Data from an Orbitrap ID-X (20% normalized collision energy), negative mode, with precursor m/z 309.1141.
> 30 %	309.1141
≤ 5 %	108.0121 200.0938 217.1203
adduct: [M-H]-
neutral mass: 310.1212
formula: C12H18N6O2S
precursor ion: C12H17N6O2S-
smiles: CCS(=O)(=O)NC1CCN(c2ncnc3nc[nH]c23)CC1
